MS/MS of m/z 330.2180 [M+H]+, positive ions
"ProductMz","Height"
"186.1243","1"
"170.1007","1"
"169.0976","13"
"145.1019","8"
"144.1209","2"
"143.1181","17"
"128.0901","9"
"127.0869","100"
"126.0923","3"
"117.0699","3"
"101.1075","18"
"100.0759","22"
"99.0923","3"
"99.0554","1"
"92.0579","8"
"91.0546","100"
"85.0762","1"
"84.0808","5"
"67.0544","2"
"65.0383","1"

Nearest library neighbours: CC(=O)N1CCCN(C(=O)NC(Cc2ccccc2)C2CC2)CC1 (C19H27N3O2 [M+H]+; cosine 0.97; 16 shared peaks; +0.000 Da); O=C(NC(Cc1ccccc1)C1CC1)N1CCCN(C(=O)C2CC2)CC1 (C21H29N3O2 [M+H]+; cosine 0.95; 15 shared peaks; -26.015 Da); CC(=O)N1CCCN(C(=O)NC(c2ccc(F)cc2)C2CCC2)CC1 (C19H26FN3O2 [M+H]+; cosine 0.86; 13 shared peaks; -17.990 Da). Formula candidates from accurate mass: C19H27N3O2 (+1.2 ppm), C16H28FN3O3 (-2.3 ppm), C12H24FN9O (+5.9 ppm); 20 CHNOPSFCl formulas within 10 ppm. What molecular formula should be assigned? C19H27N3O2. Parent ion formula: C19H28N3O2+. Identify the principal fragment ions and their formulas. 127.0869 C6H11N2O+, 100.0759 C5H10NO+, 91.0546 C7H7+. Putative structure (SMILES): C=CCCC(NC(=O)N1CCCN(C(C)=O)CC1)c1ccccc1. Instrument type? Bruker timsTOF Pro 2. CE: 40 eV. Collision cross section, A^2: 174.9.
